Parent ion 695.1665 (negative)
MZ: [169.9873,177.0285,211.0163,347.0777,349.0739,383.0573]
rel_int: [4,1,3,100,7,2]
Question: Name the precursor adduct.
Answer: [2M-H]-
Question: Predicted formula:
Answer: C16H14F2N4OS
Question: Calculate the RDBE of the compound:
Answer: 11
Question: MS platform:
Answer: Bruker timsTOF Pro 2
Question: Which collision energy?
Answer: 20/40/60 eV combined
Question: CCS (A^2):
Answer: 249.7
